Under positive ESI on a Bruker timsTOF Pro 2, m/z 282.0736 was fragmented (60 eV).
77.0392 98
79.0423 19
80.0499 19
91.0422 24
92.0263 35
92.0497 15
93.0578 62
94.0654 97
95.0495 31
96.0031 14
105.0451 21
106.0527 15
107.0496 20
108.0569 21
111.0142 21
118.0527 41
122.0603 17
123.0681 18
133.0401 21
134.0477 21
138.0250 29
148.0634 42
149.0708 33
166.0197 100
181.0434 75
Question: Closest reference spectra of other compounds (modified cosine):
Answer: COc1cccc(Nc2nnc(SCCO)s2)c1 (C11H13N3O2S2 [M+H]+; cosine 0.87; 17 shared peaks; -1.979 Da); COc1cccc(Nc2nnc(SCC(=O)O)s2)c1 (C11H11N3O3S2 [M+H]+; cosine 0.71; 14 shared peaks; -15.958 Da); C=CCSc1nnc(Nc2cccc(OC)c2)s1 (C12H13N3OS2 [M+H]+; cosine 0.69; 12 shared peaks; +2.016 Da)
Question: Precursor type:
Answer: [M+H]+
Question: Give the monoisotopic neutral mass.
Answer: 281.0657
Question: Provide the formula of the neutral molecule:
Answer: C12H15N3OS2
Question: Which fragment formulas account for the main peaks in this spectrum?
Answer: 94.0654 C6H8N+, 93.0578 C6H7N+, 77.0392 C6H5+
Question: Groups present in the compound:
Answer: methoxy, aniline nitrogen, thioether, benzene ring
Question: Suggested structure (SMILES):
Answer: COc1cccc(Nc2nnc(SC(C)C)s2)c1
Question: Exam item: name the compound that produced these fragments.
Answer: N-(3-methoxyphenyl)-5-(propan-2-ylsulfanyl)-1,3,4-thiadiazol-2-amine
